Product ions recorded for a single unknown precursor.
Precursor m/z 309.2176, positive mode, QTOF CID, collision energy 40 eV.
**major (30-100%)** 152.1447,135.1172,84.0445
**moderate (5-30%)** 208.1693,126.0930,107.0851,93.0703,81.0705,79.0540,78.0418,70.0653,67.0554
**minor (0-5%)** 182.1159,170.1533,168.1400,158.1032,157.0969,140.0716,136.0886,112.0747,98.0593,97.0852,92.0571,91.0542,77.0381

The [M+H]+ assignment implies a neutral mass of 309.2176 - 1.0073 = 308.2103 Da.
Formula: C17H28N2O3, +1.1 ppm, RDBE 5 (one of 15 candidates at 10 ppm).
Peak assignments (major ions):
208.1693 C13H22NO+, loss of C4H7NO2
152.1447 C10H18N+, loss of C7H11NO3
135.1172 C10H15+, loss of C7H14N2O3
126.0930 C7H12NO+, loss of C10H17NO2
107.0851 C8H11+, loss of C9H18N2O3
93.0703 C7H9+, loss of C10H20N2O3
84.0445 C4H6NO+, loss of C13H23NO2
79.0540 C6H7+, loss of C11H22N2O3
70.0653 C4H8N+, loss of C13H21NO3; pyrrolinium (proline/pyrrolidine immonium)
Assign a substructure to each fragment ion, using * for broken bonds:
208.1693 *C(C)C(=O)N1CCCC1C1CCCCC1*
152.1447 *C1CCCCC1C1CCCN1*
126.0930 *C(C)C(=O)N1CCCC1*
84.0445 *C1CCC(=O)N1
The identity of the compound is CC(C(=O)N1CCCC1C1CCCCC1O)C1CCC(=O)N1, formula C17H28N2O3.
Isomers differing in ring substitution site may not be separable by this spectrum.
